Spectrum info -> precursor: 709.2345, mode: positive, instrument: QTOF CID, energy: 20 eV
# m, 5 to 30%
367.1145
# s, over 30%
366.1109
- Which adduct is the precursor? [2M+Na]+
- What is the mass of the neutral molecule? 343.1220
- Which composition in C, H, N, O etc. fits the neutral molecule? C19H18FNO4
